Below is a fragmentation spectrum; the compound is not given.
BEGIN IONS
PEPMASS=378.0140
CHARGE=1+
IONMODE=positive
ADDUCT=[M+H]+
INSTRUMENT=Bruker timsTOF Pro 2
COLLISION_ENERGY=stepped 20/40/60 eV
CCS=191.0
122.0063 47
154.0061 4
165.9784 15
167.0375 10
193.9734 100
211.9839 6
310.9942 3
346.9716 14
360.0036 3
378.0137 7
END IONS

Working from [M+H]+: M = 378.0140 - 1.0073 = 377.0067 Da.
formula_candidates=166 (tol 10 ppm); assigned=C16H12ClN3O2S2; error=+2.1 ppm; rdbe=12
MS2 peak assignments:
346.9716 C15H8ClN2O2S2+, loss of methylamine (CH5N)
193.9734 C8H4NOS2+, loss of C8H9ClN2O
167.0375 C8H8ClN2+, loss of C8H5NO2S2
165.9784 C7H4NS2+, loss of C9H9ClN2O2
154.0061 C7H5ClNO+, loss of C9H8N2OS2
Assign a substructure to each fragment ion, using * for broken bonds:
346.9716 *C(=O)c1ccc(Cl)c(NC(=O)c2csc(-c3cccs3)n2)c1
193.9734 *C(=O)c1csc(-c2cccs2)n1
165.9784 *c1csc(-c2cccs2)n1
Formula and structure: C16H12ClN3O2S2; CNC(=O)c1ccc(Cl)c(NC(=O)c2csc(-c3cccs3)n2)c1
